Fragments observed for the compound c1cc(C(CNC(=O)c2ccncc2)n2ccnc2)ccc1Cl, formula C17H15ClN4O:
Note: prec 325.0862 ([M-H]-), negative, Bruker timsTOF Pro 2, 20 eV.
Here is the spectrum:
67.0311,4.1
111.0009,4.4
121.0404,11.1
191.0383,100.0
257.0492,19.6
325.0870,54.5
